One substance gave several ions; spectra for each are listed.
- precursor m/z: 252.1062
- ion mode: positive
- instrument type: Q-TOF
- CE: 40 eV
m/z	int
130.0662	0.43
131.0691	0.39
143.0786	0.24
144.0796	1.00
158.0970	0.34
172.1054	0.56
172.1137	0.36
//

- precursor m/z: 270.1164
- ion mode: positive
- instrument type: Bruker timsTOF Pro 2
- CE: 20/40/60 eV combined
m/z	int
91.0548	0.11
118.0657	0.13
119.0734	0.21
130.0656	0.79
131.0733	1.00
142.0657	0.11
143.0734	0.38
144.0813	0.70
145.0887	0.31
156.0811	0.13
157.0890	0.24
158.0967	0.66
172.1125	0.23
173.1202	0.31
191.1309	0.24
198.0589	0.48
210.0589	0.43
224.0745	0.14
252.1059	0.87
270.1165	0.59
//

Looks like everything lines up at 269.1095 from 252.1062 as [M+H-H2O]+, 269.1091 from 270.1164 as [M+H]+ neutral.
- Give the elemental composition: C13H19NO3S
- Assign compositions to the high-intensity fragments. from the [M+H]+ precursor, 252.1059 C13H18NO2S+; 210.0589 C10H12NO2S+; 198.0589 C9H12NO2S+; 158.0967 C11H12N+; 144.0813 C10H10N+
- Proposed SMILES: Cc1ccc(NCC2(C)COC2)cc1S(C)(=O)=O
- Give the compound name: 3-methanesulfonyl-4-methyl-N-[(3-methyloxetan-3-yl)methyl]aniline
